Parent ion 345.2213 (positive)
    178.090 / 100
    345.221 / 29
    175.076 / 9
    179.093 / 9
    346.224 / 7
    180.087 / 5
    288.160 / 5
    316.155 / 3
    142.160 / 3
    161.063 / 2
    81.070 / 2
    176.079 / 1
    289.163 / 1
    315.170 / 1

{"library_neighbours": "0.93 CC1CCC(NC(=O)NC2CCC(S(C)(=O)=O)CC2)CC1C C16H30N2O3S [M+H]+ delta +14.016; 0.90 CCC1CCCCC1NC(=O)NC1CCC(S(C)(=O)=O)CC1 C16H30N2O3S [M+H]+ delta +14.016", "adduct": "[M+H]+", "neutral_mass": "344.2134", "candidate_formulas": "C17H32N2O3S (+1.9 ppm), C20H28F4 (+3.8 ppm), C9H29ClN10O2 (-6.8 ppm), C22H32OS (-9.8 ppm); 26 CHNOPSFCl formulas within 10 ppm", "formula": "C17H32N2O3S", "smiles": "CCC1CCCCC1CNC(=O)NC1CCC(S(C)(=O)=O)CC1", "instrument": "Bruker timsTOF Pro 2", "collision_energy": "20 eV", "ccs": "187.9"}
